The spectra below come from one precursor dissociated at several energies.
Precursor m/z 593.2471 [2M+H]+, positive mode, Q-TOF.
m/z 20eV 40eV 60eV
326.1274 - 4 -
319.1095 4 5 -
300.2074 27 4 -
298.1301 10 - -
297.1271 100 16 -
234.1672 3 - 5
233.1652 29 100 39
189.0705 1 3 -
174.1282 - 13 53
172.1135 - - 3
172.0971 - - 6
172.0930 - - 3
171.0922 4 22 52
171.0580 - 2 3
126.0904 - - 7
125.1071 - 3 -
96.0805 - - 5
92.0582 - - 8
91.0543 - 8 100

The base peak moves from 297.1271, C14H21N2O3S+, at the lowest energy to 91.0543, C7H7+, at the highest.
- Major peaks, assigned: 297.1271 C14H21N2O3S+, 91.0543 C7H7+
- Elemental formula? C14H20N2O3S
- Putative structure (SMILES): CC(=O)NC1CCCN(S(=O)(=O)Cc2ccccc2)C1
- Name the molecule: N-(1-phenylmethanesulfonylpiperidin-3-yl)acetamide
